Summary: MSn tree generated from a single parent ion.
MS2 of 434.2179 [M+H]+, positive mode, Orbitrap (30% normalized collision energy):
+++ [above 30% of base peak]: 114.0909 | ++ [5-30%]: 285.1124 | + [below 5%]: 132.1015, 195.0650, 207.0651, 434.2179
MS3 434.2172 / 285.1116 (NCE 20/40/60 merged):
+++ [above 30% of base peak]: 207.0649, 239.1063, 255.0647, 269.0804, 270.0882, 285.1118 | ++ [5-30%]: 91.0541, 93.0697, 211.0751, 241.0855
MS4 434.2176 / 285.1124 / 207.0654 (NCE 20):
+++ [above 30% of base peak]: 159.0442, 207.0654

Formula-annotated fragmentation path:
C23H32NO7+, minus C6H15NO3 gives C17H17O4+, minus C6H6 gives C11H11O4+
Which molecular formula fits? C23H31NO7
So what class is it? Isocoumarans / Isobenzofuranones
Annotated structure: COc1c(C)c2c(c(O)c1CC=C(C)CCC(=O)OCCN1CCOCC1)C(=O)OC2
Structure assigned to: mycophenolate mofetil
